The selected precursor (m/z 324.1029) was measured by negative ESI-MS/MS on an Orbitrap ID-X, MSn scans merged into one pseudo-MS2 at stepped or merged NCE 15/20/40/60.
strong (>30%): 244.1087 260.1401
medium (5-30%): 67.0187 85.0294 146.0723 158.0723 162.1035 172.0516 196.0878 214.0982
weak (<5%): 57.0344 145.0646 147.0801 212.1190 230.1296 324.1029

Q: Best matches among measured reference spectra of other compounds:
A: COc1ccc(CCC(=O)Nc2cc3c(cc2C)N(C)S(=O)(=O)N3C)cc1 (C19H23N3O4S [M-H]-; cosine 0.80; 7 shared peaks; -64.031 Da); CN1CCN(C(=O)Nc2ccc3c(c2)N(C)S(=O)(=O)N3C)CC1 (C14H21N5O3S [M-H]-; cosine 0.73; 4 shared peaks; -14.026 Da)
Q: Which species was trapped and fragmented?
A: [M-H]-
Q: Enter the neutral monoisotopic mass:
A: 325.1096
Q: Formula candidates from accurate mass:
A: C14H19N3O4S (+1.7 ppm), C11H20FN3O5S (-1.8 ppm), C12H21FNO6P (+3.5 ppm); 29 CHNOPSFCl formulas within 5 ppm
Q: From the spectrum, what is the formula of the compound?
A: C14H19N3O4S
Q: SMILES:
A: Cc1cc2c(cc1NC(=O)C1CCOC1)N(C)S(=O)(=O)N2C
